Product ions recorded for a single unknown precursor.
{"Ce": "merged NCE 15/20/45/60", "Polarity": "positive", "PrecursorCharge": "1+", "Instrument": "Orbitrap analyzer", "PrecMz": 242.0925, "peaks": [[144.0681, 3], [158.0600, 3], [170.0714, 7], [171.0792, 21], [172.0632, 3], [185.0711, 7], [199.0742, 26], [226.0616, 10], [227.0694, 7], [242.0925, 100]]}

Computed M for [M+H]+: 242.0925 - 1.0073 = 241.0852
Exam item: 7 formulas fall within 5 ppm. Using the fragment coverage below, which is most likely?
C13H11N3O2 +0.4 ppm, 100%
C5H13ClFN7O -0.8 ppm, 61%
C8H12ClN7 +4.0 ppm, 41%
Result: C13H11N3O2 explains the most MS/MS signal at +0.4 ppm, RDBE 10.
Here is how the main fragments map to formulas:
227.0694 C12H9N3O2+, loss of a methyl radical (CH3)
226.0616 C12H8N3O2+, loss of CH4
185.0711 C11H9N2O+, loss of C2H3NO
171.0792 C10H9N3+, loss of C3H3O2
170.0714 C10H8N3+, loss of C3H4O2
158.0600 C10H8NO+, loss of C3H4N2O
Compound: COc1ccc2c(c1)C(=Cc1cnc[nH]1)C(=O)N2; Formula: C13H11N3O2
